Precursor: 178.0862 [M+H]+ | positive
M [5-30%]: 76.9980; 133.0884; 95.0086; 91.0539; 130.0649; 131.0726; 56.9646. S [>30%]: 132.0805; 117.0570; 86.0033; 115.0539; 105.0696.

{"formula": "C10H11NO2", "fragments": "133.0884 C9H11N+; 132.0805 C9H10N+; 117.0570 C8H7N+; 115.0539 C9H7+; 105.0696 C8H9+", "neutral_losses": "CH2O2 (formic acid (or H2O + CO)) to 132.0805", "diagnostic_ions": "91.0539 = benzyl/tropylium", "smiles": "O=C(O)Cc1ccc2c(c1)NCC2", "name": "2-(2,3-dihydro-1H-indol-6-yl)acetic acid", "instrument": "Orbitrap ID-X", "collision_energy": "60% (normalized)"}
